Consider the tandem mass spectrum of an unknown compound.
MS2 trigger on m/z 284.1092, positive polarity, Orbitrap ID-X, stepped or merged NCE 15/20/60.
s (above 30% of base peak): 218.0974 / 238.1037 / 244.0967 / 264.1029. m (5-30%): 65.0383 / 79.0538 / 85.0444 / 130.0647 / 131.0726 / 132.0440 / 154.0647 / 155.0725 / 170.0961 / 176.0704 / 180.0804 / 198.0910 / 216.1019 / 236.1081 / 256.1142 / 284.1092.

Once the [M+H]+ adduct is accounted for, M = 284.1092 - 1.0073 = 283.1019 Da.
5 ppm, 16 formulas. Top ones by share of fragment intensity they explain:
C14H15F2NO3 -0.3 ppm, 78%
C7H15F2N7OS -2.7 ppm, 61%
C17H14FNO2 +3.8 ppm, 59%
Annotation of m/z 218.0974 as C13H13FNO+ requires C14H15F2NO3; C7H15F2N7OS cannot supply it.
Looks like C14H15F2NO3 is the answer: fragments fit, -0.3 ppm, RDBE 7.
The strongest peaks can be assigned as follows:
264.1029 C14H15FNO3+, loss of hydrogen fluoride (FH)
244.0967 C14H14NO3+, loss of F2H2
238.1037 C13H14F2NO+, loss of formic acid (or H2O + CO) (CH2O2)
218.0974 C13H13FNO+, loss of CH3FO2
132.0440 C8H6NO+, loss of C6H10F2O2
Structural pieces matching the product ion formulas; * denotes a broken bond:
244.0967 *C(*)(C)C1(C(=O)Nc2cccc(CC(=O)O)c2)CC1
238.1037 *Cc1cccc(NC(=O)C2(C(C)(F)F)CC2)c1
Hence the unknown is CC(F)(F)C1(C(=O)Nc2cccc(CC(=O)O)c2)CC1, corresponding to C14H15F2NO3.
